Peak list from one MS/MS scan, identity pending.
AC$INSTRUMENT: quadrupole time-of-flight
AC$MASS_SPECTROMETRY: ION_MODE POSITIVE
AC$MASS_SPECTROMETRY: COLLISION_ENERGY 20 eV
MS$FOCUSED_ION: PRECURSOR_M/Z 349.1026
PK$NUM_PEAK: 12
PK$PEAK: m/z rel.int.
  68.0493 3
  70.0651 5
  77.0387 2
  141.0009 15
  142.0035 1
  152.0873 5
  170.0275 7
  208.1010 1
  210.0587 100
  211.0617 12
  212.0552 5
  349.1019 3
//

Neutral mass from [M+H]+: 349.1026 - 1.0073 = 348.0953 Da.
Elemental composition C17H17FN2O3S (+2.7 ppm, RDBE 10), picked from 108 formulas within 10 ppm.
Can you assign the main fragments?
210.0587 C10H12NO2S+, loss of C7H6FNO
170.0275 C7H8NO2S+, loss of C10H10FNO
141.0009 C6H5O2S+, loss of C11H13FN2O
70.0651 C4H8N+, loss of C13H10FNO3S
Structure: C=CCN(CC(=O)Nc1cccc(F)c1)S(=O)(=O)c1ccccc1 (C17H17FN2O3S).
